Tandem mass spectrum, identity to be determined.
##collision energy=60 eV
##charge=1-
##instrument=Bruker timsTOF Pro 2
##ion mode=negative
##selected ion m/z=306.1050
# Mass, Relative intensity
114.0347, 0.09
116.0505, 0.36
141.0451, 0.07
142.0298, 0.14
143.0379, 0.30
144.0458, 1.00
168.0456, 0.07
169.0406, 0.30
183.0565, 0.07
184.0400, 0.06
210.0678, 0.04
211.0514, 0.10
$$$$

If [M-H]- is correct, the neutral compound is 306.1050 + 1.0073 = 307.1123 Da.
Of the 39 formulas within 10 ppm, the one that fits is C15H15F2N3O2 (-3.1 ppm, RDBE 9).
Product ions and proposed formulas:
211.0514 C12H7N2O2-, loss of C3H7F2N
183.0565 C11H7N2O-, loss of C4H7F2NO
169.0406 C10H5N2O-, loss of C5H9F2NO
144.0458 C9H6NO-, loss of C6H8F2N2O
143.0379 C9H5NO-, loss of C6H9F2N2O
142.0298 C9H4NO-, loss of C6H10F2N2O
141.0451 C9H5N2-, loss of C6H9F2NO2
116.0505 C8H6N-, loss of C7H8F2N2O2
114.0347 C8H4N-, loss of C7H10F2N2O2
Substructures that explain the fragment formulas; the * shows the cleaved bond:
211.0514 *CCN(*)C(=O)c1cccc2ccc(O)nc12
144.0458 *c1cccc2ccc(O)nc12
143.0379 *c1cccc2ccc(O)nc12
142.0298 *c1cccc2ccc(O)nc12
Pretty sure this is O=C(c1cccc2ccc(O)nc12)N1CCNCC1C(F)F - formula checks out as C15H15F2N3O2.
